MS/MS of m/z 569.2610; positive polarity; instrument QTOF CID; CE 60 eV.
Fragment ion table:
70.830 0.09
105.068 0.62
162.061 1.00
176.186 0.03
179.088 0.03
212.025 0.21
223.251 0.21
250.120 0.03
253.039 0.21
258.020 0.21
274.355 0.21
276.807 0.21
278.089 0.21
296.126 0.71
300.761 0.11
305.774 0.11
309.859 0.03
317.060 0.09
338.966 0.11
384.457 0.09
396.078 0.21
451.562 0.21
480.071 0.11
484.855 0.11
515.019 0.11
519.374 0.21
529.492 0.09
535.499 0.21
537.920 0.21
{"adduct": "[2M+Na]+", "formula": "C16H19NO3", "fragments": "296.126 C16H19NNaO3+, 250.120 C15H17NNaO+", "smiles": "O=C(O)c1cccc(C(=O)N2CCCC3CCCC32)c1"}
